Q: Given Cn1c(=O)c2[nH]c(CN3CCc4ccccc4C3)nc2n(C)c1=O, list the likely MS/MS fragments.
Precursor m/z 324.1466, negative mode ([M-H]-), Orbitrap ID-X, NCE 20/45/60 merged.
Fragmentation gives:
**+++, >30%** 177.0419, 192.0655, 324.1469
**++, 5-30%** 136.0516, 178.0496, 193.0733, 220.0844
**+, <5%** 224.0560
